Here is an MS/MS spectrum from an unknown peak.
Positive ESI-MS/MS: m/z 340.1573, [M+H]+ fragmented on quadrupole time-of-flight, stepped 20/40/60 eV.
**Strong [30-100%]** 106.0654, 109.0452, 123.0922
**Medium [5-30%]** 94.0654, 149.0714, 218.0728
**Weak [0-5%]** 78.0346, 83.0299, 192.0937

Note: [M+H]+ assumed; M = 340.1573 - 1.0073 = 339.1500 Da.
Accurate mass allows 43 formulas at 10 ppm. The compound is C18H18FN5O (+1.4 ppm, 12 rings plus double bonds).
Diagnostic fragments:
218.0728 C11H9FN3O+, loss of C7H10N2
149.0714 C8H9N2O+, loss of C10H10FN3
123.0922 C7H11N2+, loss of C11H8FN3O
109.0452 C7H6F+, loss of C11H13N5O; fluorobenzyl
106.0654 C7H8N+, loss of C11H11FN4O
Each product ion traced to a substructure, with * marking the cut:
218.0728 *C(=O)Nc1ccnn1Cc1ccc(F)cc1
149.0714 *C(=O)NCCc1ccccn1
123.0922 *NCCc1ccccn1
109.0452 *Cc1ccc(F)cc1
This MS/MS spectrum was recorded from O=C(NCCc1ccccn1)Nc1ccnn1Cc1ccc(F)cc1, which has the formula C18H18FN5O.
